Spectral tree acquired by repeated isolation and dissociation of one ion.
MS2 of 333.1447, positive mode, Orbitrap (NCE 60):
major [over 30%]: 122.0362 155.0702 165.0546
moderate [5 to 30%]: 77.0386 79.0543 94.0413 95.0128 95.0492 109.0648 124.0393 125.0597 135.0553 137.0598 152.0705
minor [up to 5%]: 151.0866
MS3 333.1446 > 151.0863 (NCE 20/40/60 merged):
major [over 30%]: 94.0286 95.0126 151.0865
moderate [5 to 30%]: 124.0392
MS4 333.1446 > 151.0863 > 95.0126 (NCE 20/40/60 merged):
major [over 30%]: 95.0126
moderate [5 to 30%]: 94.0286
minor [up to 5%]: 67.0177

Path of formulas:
C17H21N2O5+ -(C9H10O4)-> C8H11N2O+
{"adduct": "[M+H]+", "formula": "C17H20N2O5", "smiles": "COc1cc(OC)cc(C(=O)NCCCNC(=O)c2ccco2)c1"}
